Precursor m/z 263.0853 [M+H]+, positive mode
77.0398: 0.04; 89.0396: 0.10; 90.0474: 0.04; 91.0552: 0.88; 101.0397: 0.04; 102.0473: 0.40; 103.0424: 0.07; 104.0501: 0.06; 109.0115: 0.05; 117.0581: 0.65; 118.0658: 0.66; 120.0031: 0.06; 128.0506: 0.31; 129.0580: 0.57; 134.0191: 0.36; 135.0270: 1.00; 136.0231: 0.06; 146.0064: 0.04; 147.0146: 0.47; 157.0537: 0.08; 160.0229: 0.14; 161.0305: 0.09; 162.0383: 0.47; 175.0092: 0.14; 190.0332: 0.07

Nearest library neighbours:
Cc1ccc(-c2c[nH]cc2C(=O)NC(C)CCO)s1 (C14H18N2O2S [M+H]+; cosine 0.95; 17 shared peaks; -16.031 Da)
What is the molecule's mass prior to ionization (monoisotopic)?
262.0776
Formula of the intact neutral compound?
C13H14N2O2S
Fragmentation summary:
190.0332 C10H8NOS+; 175.0092 C9H5NOS+; 162.0383 C9H8NS+; 161.0305 C9H7NS+; 160.0229 C9H6NS+; 147.0146 C8H5NS+; 146.0064 C8H4NS+
Single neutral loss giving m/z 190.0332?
C3H7NO
Ring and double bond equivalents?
8
Substructure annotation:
amide, alcohol, thiophene
Structure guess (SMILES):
Cc1ccc(-c2c[nH]cc2C(=O)N2CC(O)C2)s1
Name:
1-[4-(5-methylthiophen-2-yl)-1H-pyrrole-3-carbonyl]azetidin-3-ol
Which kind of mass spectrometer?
Bruker timsTOF Pro 2
CE:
60 eV
CCS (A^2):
159.1
